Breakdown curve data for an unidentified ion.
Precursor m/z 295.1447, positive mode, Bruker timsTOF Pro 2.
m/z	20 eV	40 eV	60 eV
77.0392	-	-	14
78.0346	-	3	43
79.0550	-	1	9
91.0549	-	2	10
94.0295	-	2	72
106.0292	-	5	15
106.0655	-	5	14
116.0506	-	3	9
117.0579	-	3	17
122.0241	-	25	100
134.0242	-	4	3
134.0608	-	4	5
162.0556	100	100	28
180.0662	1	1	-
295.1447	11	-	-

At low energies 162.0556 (C9H8NO2+) dominates the spectrum; 122.0241 (C6H4NO2+) does so at high energies.
Adduct	[M+H]+
Fragments	162.0556 C9H8NO2+; 122.0241 C6H4NO2+; 117.0579 C8H7N+; 106.0655 C7H8N+; 106.0292 C6H4NO+; 94.0295 C5H4NO+; 91.0549 C7H7+; 78.0346 C5H4N+
Formula	C18H18N2O2
Smiles	CC1CN(C(=O)c2cccn(C3CC3)c2=O)c2ccccc21
